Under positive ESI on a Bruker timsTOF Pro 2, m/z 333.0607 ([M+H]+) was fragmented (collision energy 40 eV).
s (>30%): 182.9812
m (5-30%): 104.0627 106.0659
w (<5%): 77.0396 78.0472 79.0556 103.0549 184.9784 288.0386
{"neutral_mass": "332.0524", "fragments": "182.9812 C8H8Br+, 106.0659 C7H8N+, 104.0627 C8H8+", "formula": "C16H17BrN2O", "groups": "amide, secondary amine, benzene ring, aryl bromide", "smiles": "Cc1cccc(CNC(C(N)=O)c2ccccc2)c1Br"}
